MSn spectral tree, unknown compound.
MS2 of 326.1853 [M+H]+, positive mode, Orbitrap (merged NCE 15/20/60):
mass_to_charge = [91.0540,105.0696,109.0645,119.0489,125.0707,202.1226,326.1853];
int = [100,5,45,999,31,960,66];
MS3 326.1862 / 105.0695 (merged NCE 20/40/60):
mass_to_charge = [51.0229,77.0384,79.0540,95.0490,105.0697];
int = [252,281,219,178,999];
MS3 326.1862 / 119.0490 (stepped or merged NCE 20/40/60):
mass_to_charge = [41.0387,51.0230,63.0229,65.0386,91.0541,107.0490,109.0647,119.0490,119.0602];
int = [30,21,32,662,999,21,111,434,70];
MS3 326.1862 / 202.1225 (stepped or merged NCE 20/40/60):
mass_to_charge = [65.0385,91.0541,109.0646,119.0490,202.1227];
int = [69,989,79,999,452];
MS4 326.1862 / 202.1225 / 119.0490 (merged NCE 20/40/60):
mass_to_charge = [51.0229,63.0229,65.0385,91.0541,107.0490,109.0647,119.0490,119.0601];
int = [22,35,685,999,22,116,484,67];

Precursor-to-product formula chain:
C19H24N3O2+, minus C11H17N3O gives C8H7O+
C19H24N3O2+, minus C6H8N2O gives C13H16NO+, minus C5H9N gives C8H7O+
1. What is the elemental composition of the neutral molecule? C19H23N3O2
2. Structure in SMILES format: Cc1cc(C)nc(OC2CCCN(C(=O)c3ccccc3C)C2)n1
